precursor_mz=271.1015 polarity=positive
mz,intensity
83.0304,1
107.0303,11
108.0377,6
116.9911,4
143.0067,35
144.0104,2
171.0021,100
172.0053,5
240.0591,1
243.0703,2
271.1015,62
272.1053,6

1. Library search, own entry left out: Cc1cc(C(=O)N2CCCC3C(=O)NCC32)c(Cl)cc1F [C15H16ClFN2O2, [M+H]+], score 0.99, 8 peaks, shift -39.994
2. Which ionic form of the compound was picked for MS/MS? [M+H]+
3. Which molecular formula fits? C13H16ClFN2O
4. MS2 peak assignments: 171.0021 C8H5ClFO+; 143.0067 C7H5ClF+; 108.0377 C7H5F+; 107.0303 C7H4F+
5. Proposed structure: Cc1cc(C(=O)N(C)C2CCNC2)c(Cl)cc1F
6. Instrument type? Bruker timsTOF Pro 2
7. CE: stepped 20/40/60 eV
8. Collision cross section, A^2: 161.9
